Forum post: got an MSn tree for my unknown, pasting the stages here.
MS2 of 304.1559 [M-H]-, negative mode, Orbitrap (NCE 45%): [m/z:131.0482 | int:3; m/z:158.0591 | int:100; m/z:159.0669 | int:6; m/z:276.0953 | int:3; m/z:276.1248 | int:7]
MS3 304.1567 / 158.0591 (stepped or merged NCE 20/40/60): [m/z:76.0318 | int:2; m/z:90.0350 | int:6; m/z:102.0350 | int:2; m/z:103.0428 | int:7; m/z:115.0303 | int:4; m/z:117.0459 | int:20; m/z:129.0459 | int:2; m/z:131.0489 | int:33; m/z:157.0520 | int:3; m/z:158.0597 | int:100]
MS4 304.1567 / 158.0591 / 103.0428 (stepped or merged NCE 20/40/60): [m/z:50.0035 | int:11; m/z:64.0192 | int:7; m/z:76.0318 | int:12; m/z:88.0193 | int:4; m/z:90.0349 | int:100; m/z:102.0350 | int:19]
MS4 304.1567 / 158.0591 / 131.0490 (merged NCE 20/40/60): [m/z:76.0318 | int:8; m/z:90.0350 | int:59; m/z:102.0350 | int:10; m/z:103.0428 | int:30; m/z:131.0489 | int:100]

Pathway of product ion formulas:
C18H18N5-, minus C10H12N gives C8H6N4-, minus CHN3 gives C7H5N-
C18H18N5-, minus C10H12N gives C8H6N4-, minus CHN gives C7H5N3-
FORMULA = C18H19N5
SMILES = c1cc(NCc2ccc(C3CCC3)nc2)cc(-c2ncn[nH]2)c1
